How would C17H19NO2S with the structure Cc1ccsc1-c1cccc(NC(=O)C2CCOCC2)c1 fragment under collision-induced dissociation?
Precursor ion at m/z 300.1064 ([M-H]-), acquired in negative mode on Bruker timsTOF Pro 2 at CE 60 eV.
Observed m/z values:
(189.062; 24) = C11H11NS-
(188.053; 1000) = C11H10NS-
(187.047; 131) = C11H9NS-
(186.038; 330) = C11H8NS-
(162.036; 27)
Ion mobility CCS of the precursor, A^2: 178.7
